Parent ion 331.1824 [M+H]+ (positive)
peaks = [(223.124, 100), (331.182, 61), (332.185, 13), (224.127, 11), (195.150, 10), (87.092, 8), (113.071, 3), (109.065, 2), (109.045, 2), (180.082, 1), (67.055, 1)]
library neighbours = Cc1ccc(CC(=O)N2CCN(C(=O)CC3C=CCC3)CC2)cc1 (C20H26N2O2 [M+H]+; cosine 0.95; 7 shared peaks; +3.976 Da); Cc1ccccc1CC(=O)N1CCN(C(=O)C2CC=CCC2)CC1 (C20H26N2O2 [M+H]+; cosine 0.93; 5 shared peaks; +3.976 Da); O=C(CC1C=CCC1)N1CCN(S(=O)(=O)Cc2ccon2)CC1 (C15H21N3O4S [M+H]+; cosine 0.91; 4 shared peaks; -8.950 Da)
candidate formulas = C12H23FN8S (+0.2 ppm), C19H23FN2O2 (+2.3 ppm), C19H26N2OS (-4.4 ppm), C14H24ClFN6 (+4.9 ppm); 40 CHNOPSFCl formulas within 10 ppm
formula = C19H23FN2O2
fragments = 223.124 C12H16FN2O+; 195.150 C11H19N2O+; 87.092 C4H11N2+
smiles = C(C(=O)N1CCN(C(=O)Cc2ccccc2F)CC1)C1C=CCC1
instrument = Bruker timsTOF Pro 2
collision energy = 20 eV
ccs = 179.6
